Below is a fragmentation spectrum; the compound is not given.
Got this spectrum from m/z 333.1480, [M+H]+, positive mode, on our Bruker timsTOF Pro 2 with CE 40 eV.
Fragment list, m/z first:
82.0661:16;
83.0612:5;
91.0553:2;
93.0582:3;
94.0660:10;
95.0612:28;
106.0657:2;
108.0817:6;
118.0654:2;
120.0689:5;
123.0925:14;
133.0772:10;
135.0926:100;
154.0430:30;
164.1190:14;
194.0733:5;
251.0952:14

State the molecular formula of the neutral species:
C17H21ClN4O
Proposed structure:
Cc1ccc(Cl)cc1NC(=O)CN1CCCC1c1ccnn1C
Name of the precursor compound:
N-(5-chloro-2-methylphenyl)-2-[2-(1-methyl-1H-pyrazol-5-yl)pyrrolidin-1-yl]acetamide
